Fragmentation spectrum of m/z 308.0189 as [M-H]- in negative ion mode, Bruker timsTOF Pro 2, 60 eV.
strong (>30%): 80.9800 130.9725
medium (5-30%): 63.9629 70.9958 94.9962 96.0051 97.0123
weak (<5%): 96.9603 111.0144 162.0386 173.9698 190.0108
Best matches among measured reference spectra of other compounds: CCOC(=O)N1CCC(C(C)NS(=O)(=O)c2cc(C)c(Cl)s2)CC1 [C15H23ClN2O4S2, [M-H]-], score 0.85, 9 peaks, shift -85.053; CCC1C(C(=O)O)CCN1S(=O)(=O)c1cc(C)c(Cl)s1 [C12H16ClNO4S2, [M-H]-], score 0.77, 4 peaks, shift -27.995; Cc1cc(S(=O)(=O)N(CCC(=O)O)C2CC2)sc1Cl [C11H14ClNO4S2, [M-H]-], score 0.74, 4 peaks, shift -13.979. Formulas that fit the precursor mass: C11H7F4NO5 (+0.5 ppm), C11H16ClNO3S2 (+0.5 ppm), C9H4FN7O5 (+1.2 ppm), C9H13ClN3O5P (-6.3 ppm), C7H18Cl2N3O2PS (+8.9 ppm); 74 CHNOPSFCl formulas within 10 ppm. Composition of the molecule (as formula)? C11H16ClNO3S2. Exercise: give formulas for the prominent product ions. 130.9725 C5H4ClS-; 94.9962 C5H3S-; 80.9800 C4HS-. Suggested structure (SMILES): Cc1cc(S(=O)(=O)NC2CCCOCC2)sc1Cl.
